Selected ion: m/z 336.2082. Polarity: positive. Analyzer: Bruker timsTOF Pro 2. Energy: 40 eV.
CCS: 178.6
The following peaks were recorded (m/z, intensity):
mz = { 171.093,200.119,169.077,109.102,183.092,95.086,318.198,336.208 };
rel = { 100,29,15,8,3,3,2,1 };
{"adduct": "[M+H]+", "formula": "C21H25N3O", "rdbe": "11", "smiles": "O=C(CC1CC2CCC1C2)N1CCC(c2ccc3cccnc3n2)C1"}
